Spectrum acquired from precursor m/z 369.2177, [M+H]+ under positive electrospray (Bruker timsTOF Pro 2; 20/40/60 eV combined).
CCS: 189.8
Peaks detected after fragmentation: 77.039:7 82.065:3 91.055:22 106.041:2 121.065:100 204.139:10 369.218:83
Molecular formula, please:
C22H28N2O3
Structure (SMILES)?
COc1cccc(CN2CCC(NC(=O)CCOc3ccccc3)CC2)c1
